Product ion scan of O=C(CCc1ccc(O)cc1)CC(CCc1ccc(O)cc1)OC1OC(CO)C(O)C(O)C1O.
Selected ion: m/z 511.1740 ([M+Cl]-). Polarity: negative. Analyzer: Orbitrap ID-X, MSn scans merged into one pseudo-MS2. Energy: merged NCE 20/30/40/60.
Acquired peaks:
STRONG (> 30 %): m/z 83.0501 [C5H7O-],189.0917 [C12H13O2-],295.1320
MEDIUM (5–30 %): m/z 41.0031 [C2HO-],55.0188 [C3H3O-],59.0136 [C2H3O2-],71.0137 [C3H3O2-],89.0243 [C3H5O3-],119.0349 [C4H7O4-],179.0557 [C6H11O6-]
WEAK (≤ 5 %): m/z 101.0243 [C4H5O3-],161.0452 [C6H9O5-]
